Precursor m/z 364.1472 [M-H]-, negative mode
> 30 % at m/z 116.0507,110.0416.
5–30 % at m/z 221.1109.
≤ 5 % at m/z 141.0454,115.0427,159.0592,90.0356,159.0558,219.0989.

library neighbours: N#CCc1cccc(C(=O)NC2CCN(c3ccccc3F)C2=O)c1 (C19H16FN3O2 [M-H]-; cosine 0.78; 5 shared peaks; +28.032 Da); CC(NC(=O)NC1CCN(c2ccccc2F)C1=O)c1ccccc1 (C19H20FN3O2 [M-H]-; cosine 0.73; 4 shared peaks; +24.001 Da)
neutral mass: 365.1540
formula: C21H20FN3O2
fragments: 221.1109 C12H14FN2O-, 116.0507 C8H6N-, 110.0416 C6H5FN-
rdbe: 13
smiles: O=C(Nc1ccc(F)cc1)C1CCN(C(=O)c2cc3ccccc3[nH]2)CC1
name: N-(4-fluorophenyl)-1-(1H-indole-2-carbonyl)piperidine-4-carboxamide
instrument: Bruker timsTOF Pro 2
collision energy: 60 eV
ccs: 183.5
